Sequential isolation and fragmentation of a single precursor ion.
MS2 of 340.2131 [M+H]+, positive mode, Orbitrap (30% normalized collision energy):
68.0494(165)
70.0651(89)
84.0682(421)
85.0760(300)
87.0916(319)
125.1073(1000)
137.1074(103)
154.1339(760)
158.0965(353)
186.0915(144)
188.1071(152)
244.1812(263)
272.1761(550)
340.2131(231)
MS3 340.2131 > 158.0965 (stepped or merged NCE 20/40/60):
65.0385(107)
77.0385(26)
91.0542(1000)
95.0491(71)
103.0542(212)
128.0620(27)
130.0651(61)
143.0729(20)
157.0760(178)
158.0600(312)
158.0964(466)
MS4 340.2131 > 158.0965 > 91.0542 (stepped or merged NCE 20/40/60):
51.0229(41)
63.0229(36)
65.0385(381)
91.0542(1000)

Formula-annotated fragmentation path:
C19H26N5O+ -(C8H14N4O)-> C11H12N+ -(C4H5N)-> C7H7+
Formula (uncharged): C19H25N5O. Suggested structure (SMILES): O=C(C(c1ccccc1)n1cccn1)N1CCC(N2CCNCC2)C1.
